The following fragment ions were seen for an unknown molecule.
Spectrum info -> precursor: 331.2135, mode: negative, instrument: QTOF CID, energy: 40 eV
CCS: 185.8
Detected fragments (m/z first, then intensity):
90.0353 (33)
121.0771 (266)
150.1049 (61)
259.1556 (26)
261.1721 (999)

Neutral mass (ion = [M-H]-): 331.2135 + 1.0073 = 332.2208 Da.
13 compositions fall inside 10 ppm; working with C18H28N4O2 (-1.4 ppm; RDBE 7).
Fragment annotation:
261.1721 C14H21N4O-, loss of C4H6O
150.1049 C8H12N3-, loss of C10H15NO2
121.0771 C7H9N2-, loss of C11H18N2O2
90.0353 C6H4N-, loss of C12H23N3O2
What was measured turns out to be CCCC(=O)N1CCCCC1C(=O)NCc1ccnc(N(C)C)c1, i.e. C18H28N4O2.
